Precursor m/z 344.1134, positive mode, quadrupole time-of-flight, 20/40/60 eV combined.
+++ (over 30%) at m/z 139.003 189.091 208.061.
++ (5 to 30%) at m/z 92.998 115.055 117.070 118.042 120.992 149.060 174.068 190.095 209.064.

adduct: [M+H]+
neutral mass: 343.1056
candidate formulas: C18H17NO6 (+1.6 ppm), C16H19F2NO3S (+2.2 ppm), C7H18F4N5O4P (+8.4 ppm); 72 CHNOPSFCl formulas within 10 ppm
formula: C18H17NO6
smiles: C1COc2cc(C3CCCN3C(=O)c3cc(C(=O)O)co3)ccc2O1
